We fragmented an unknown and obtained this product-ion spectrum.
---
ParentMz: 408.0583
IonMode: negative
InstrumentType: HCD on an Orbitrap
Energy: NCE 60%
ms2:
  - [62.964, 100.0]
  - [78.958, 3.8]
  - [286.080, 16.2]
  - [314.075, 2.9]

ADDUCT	[M-H]-
NEUTRAL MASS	409.0651
PRECURSOR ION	C14H14F3N3O6P-
FRAGMENTS	286.080 C12H11F3N3O2-; 78.958 O3P-; 62.964 O2P-
DIAGNOSTIC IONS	78.958 = metaphosphate
FORMULA	C14H15F3N3O6P
RDBE	8
CLASS	Benzodiazines
GROUPS	aniline nitrogen; benzene ring; morpholine; trifluoromethyl
SMILES	O=c1[nH]c2cc(C(F)(F)F)c(N3CCOCC3)cc2n(CP(=O)(O)O)c1=O
NAME	Fanapanel
